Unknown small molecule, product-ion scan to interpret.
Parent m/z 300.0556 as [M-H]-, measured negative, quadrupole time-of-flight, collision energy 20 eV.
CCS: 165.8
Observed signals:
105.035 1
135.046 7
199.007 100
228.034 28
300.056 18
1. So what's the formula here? C12H15NO6S
2. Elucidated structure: Cc1cc2c(cc1S(=O)(=O)N(C)C(C)C(=O)O)OCO2
